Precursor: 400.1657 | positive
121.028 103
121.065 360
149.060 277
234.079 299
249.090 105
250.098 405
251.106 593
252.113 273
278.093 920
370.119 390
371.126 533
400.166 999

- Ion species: [M+H]+
- Exact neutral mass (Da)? 399.1583
- Top-ranked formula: C24H21N3O3
- Peak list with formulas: 371.126 C22H17N3O3+; 370.119 C22H16N3O3+; 278.093 C16H12N3O2+; 250.098 C15H12N3O+; 121.065 C8H9O+
- Can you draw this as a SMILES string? CCOc1ccccc1C(=O)Nc1cccc(-n2c(C)nc3ccccc3c2=O)c1
- Instrument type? Orbitrap ID-X
- Collision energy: 45% (normalized)
